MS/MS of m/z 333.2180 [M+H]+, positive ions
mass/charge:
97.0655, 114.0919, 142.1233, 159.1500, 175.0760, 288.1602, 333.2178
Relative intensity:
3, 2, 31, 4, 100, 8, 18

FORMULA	C19H28N2O3
SMILES	COc1cccc2cc(C(C)NCC3(N(C)C)CCOCC3)oc12
NAME	4-({[1-(7-methoxy-1-benzofuran-2-yl)ethyl]amino}methyl)-N,N-dimethyloxan-4-amine
INSTRUMENT	Bruker timsTOF Pro 2
COLLISION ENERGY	20 eV
CCS	178.8
